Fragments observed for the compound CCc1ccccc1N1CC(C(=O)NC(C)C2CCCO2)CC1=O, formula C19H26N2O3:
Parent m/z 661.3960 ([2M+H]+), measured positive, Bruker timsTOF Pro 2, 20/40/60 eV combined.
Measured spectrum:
99.081 (36), 134.097 (227), 198.113 (110), 331.202 (999)
Ion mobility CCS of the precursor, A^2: 265.6
